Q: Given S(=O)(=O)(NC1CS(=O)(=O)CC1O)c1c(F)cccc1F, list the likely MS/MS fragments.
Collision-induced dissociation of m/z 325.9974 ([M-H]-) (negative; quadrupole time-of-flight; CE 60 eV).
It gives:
[63.963, 6] | [73.009, 7] | [78.986, 6] | [91.020, 20] | [93.012, 100] | [95.030, 6] | [110.017, 5] | [111.025, 77] | [113.021, 48] | [114.034, 11] | [127.036, 4] | [134.041, 23] | [171.988, 7] | [198.003, 12]
Ion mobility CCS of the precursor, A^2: 161.0
